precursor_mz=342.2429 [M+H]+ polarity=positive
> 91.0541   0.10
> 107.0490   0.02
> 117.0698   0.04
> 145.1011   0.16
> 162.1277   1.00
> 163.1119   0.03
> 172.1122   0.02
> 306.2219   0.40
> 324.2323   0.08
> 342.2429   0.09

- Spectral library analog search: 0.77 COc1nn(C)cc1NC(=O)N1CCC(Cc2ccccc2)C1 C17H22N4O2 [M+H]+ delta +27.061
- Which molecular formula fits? C22H31NO2
- Motif-indicating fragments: 91.0541 = benzyl/tropylium
- Which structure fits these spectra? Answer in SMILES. CCCC(NC(CCC)C(O)c1ccccc1)C(O)c1ccccc1
- Which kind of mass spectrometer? Orbitrap ID-X
- Which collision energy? 30% (normalized)
